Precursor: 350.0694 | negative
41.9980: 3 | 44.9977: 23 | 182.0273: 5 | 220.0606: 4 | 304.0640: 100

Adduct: [M+HCOO]-
Candidate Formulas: C10H22Cl2NO3P (-0.8 ppm), C16H16FNS2 (+1.2 ppm), C15H15NO4S (-3.2 ppm), C19H7N5 (+3.4 ppm); 27 CHNOPSFCl formulas within 5 ppm
Formula: C15H15NO4S
Precursor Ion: C16H16NO6S-
Diagnostic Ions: 41.9980 = cyanate
Smiles: CC(O)(CNC(=O)c1cccs1)c1ccc2c(c1)OCO2
Instrument: Orbitrap ID-X
Collision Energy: 20% (normalized)
